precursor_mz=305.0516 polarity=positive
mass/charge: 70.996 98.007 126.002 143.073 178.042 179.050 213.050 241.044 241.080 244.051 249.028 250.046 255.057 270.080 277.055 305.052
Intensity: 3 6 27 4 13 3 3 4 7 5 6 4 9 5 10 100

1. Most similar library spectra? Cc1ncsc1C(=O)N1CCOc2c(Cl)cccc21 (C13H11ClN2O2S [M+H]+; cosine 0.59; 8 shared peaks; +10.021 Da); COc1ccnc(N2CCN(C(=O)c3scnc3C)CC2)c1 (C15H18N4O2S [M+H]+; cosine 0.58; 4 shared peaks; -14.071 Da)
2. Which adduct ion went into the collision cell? [M+H-CH3OH]+
3. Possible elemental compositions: C16H17ClN2O2S (+1.8 ppm), C22H9FN2O (+1.9 ppm), C13H15ClF2N2O4 (+5.1 ppm), C7H16ClF2N6O3P (+8.1 ppm); 109 CHNOPSFCl formulas within 10 ppm
4. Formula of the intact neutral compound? C16H17ClN2O2S
5. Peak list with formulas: 277.055 C14H14ClN2S+; 178.042 C10H9ClN+; 126.002 C5H4NOS+
6. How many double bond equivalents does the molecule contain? 9
7. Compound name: 6-chloro-1-[4-(methoxymethyl)-1,3-thiazole-5-carbonyl]-8-methyl-1,2,3,4-tetrahydroquinoline
8. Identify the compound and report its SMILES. COCc1ncsc1C(=O)N1CCCc2cc(Cl)cc(C)c21
9. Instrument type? Bruker timsTOF Pro 2
10. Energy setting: stepped 20/40/60 eV
